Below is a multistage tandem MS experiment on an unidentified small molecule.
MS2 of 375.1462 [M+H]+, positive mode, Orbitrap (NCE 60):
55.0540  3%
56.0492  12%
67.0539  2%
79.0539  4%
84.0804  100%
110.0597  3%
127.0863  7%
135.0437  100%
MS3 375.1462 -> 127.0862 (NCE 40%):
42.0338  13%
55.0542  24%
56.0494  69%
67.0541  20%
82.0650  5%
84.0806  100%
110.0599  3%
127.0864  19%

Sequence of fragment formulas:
C18H20FN4O4+ -(C12H9FN2O3)-> C6H11N2O+
Question: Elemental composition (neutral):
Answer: C18H19FN4O4
Question: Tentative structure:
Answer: O=C(NCc1ccc2c(c1)OCO2)N1CCCC(Oc2ncc(F)cn2)C1
